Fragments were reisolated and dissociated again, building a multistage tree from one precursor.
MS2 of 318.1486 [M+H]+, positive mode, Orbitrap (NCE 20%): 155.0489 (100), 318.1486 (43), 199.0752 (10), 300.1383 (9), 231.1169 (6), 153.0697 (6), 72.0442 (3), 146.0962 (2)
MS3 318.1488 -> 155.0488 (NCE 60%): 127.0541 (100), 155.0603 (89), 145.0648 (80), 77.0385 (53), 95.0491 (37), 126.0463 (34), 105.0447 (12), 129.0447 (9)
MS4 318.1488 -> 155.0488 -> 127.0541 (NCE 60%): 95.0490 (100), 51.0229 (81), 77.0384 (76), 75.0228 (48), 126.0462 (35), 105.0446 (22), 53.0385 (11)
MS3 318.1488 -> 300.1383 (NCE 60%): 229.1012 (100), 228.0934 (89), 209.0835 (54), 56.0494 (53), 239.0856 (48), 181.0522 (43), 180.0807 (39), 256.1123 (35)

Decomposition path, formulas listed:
C21H20NO2+ -(C10H13NO)-> C11H7O+ -(CO)-> C10H7+
C21H20NO2+ -(H2O)-> C21H18NO+
{"formula": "C21H19NO2", "smiles": "O=C(c1ccc2ccccc2c1)N1CCOC(c2ccccc2)C1"}
